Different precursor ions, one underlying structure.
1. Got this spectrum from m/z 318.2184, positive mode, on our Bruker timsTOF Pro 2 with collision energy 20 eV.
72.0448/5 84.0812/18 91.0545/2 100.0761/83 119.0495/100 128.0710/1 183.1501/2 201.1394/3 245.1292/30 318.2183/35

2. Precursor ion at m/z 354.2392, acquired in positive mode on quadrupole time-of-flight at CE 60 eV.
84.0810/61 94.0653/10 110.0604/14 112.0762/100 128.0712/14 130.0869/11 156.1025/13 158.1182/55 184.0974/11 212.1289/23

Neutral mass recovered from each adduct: 353.2323 from 318.2184 as [M+H-2H2O]+; 353.2319 from 354.2392 as [M+H]+.
formula: C18H31N3O4
fragments: from the [M+H-2H2O]+ precursor, 119.0495 C8H7O+, 100.0761 C5H10NO+, 84.0812 C5H10N+, 72.0448 C3H6NO+
smiles: CCOC(=O)C1CCN(C(=O)CCNC(=O)NC2CCCCC2)CC1
